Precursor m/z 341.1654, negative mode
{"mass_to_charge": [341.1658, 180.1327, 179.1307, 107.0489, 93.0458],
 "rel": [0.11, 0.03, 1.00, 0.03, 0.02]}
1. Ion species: [M-H]-
2. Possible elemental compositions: C15H26N4O3S (+0.3 ppm), C13H28F2N4S2 (+1.0 ppm), C15H29ClF2N2S (+5.5 ppm); 45 CHNOPSFCl formulas within 10 ppm
3. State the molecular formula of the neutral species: C15H26N4O3S
4. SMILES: CCN1CCN(S(=O)(=O)CC2CCCCO2)CC1c1ncc[nH]1
5. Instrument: Bruker timsTOF Pro 2
6. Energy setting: stepped 20/40/60 eV
7. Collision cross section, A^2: 175.3
